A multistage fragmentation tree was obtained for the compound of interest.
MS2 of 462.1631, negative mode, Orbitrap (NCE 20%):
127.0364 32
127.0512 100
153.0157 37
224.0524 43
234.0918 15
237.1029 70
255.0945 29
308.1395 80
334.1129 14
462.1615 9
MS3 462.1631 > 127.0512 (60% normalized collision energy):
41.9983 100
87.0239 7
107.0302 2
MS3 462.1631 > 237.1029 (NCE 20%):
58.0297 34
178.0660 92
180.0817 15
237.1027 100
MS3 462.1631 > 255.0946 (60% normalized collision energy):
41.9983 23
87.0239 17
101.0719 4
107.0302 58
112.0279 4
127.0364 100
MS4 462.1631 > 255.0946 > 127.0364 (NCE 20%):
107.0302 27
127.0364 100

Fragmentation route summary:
C26H22F2N3O3- -(C21H15F2NO)-> C5H7N2O2-
C26H22F2N3O3- -(C11H9F2NO2)-> C15H13N2O-
C26H22F2N3O3- -(C14H9NO)-> C12H13F2N2O2- -(C5H8N2O2)-> C7H5F2-
Adduct	[M-H]-
Formula	C26H23F2N3O3
Class	Amino acids, peptides, and analogues
Smiles	CC(NC(=O)Cc1cc(F)cc(F)c1)C(=O)NC1C(=O)N(C)c2ccccc2-c2ccccc21
